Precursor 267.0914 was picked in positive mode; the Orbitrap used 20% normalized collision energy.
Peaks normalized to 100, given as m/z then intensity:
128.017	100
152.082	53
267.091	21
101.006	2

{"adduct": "[M+H]+", "candidate_formulas": "C12H20Cl2O2 (+0.3 ppm), C9H8F2N8 (+0.5 ppm), C11H14N4O2S (+1.4 ppm); 12 CHNOPSFCl formulas within 5 ppm", "formula": "C11H14N4O2S", "fragments": "152.082 C7H10N3O+; 128.017 C5H6NOS+", "rdbe": "7", "smiles": "COc1nscc1CN(C)c1nccc(CO)n1"}
